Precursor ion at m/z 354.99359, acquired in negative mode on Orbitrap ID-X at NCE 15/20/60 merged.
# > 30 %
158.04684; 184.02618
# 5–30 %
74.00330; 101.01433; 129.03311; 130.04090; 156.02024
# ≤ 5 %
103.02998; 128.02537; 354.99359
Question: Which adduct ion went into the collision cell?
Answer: [M-H]-
Question: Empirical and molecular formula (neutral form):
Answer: C14H9BrN6O
Question: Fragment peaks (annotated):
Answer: 184.02618 C8H2N5O-, 158.04684 C7H4N5-, 103.02998 C6H3N2-, 101.01433 C6HN2-
Question: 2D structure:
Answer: N#Cc1ccc(NC(=O)Nc2ccccc2Br)c2n[nH]nc12
